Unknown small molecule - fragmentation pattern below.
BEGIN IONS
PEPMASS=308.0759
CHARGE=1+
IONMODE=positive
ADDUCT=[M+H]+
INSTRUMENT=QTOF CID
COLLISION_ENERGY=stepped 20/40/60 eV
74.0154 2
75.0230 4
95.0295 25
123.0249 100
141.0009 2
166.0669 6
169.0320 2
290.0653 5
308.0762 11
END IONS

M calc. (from [M+H]+): 308.0759 - 1.0073 = 307.0686 Da
formula_candidates=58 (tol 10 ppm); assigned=C15H14FNO3S; error=+2.5 ppm; rdbe=9
Peak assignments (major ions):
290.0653 C15H13FNO2S+, loss of water (H2O)
166.0669 C9H9FNO+, loss of C6H6O2S
123.0249 C7H4FO+, loss of C8H11NO2S
95.0295 C6H4F+, loss of C9H11NO3S
75.0230 C6H3+, loss of C9H12FNO3S
Fragments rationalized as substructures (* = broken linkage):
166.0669 *CCNC(=O)c1ccccc1F
123.0249 *C(=O)c1ccccc1F
95.0295 *c1ccccc1F
75.0230 *c1ccccc1
Pretty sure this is N-[2-(benzenesulfonyl)ethyl]-2-fluorobenzamide, C15H14FNO3S, SMILES O=C(NCCS(=O)(=O)c1ccccc1)c1ccccc1F.
